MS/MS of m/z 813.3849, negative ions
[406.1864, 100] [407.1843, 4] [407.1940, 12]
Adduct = [2M-H]-
Formula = C22H25N5O3
Name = 3-methyl-4-{3-[4-(morpholine-4-carbonyl)-1H-pyrazol-3-yl]piperidine-1-carbonyl}benzonitrile
Smiles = C1C(c2n[nH]cc2C(=O)N2CCOCC2)CCCN1C(=O)c1ccc(C#N)cc1C
Instrument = Bruker timsTOF Pro 2
Collision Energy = 60 eV
Ccs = 279.2
